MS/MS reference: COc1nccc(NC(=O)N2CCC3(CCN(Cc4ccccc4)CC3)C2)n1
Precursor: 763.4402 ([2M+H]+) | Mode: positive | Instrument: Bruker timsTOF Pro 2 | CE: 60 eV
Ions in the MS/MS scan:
above 30% of base peak: 257.164 [C16H21N2O+], 231.189, 152.047 [C6H6N3O2+]
